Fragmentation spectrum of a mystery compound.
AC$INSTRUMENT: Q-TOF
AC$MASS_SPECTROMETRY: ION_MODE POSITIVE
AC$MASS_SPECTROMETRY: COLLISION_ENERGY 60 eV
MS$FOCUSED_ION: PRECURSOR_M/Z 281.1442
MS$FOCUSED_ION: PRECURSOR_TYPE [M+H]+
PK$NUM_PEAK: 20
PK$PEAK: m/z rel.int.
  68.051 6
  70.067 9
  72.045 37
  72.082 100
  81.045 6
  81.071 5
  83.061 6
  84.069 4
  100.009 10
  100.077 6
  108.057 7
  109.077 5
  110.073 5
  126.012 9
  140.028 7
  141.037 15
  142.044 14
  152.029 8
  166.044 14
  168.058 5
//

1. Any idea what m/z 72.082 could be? C4H10N+
2. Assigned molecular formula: C13H20N4OS
3. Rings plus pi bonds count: 6
4. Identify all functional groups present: amide; thioether
5. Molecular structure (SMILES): CC(Sc1nnc(C2CC2)n1C1CC1)C(=O)N(C)C
